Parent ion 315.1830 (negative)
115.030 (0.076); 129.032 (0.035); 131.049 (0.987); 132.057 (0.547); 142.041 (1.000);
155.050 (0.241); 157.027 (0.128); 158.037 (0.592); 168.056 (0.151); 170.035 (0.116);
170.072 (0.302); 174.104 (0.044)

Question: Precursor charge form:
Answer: [M-H]-
Question: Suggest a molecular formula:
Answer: C17H24N4O2
Question: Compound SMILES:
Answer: CCCNc1ccc(C#N)cc1NC(=O)C1CN(CC)CCO1
Question: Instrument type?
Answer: Bruker timsTOF Pro 2
Question: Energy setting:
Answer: 60 eV
Question: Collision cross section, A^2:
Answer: 183.4
